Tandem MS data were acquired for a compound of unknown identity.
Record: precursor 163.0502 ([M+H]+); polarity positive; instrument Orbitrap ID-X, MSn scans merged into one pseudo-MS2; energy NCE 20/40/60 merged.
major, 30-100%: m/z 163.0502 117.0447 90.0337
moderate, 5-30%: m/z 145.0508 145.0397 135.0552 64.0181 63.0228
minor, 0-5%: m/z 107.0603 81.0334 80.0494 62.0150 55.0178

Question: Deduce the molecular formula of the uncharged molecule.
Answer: C8H6N2O2
Question: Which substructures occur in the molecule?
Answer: carboxylic acid; benzene ring; imidazole
Question: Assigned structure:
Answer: c1(C(=O)O)cccc2[nH]cnc12
